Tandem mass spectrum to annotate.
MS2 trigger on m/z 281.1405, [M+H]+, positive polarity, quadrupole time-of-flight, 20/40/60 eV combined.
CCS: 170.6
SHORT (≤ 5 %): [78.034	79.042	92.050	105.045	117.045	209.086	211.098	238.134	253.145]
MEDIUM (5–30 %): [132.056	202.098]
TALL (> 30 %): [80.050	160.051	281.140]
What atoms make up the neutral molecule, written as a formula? C16H16N4O. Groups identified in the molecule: amide; benzene ring; pyridine; imidazole. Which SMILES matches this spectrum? CCCn1c(NC(=O)c2ccncc2)nc2ccccc21.
